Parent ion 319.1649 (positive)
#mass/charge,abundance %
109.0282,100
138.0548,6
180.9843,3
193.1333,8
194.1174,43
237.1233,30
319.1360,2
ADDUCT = [M+H]+
FORMULA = C17H22N2O4
PRECURSOR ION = C17H23N2O4+
SMILES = Cc1ccc(C(=O)NCC(C)(C)CNC(=O)c2ccc(C)o2)o1
INSTRUMENT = Orbitrap ID-X
COLLISION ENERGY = NCE 30
